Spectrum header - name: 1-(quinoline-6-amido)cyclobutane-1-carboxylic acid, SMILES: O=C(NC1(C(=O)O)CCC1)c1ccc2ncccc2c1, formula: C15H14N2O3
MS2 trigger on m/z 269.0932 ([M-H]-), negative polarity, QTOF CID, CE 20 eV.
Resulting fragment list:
m/z 128.0504; RelativeIntensity 9 / m/z 130.0663; RelativeIntensity 4 / m/z 182.0482; RelativeIntensity 2 / m/z 197.0715; RelativeIntensity 100 / m/z 225.1029; RelativeIntensity 52 /
m/z 241.0611; RelativeIntensity 9 / m/z 269.0926; RelativeIntensity 55
CCS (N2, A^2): 169.1
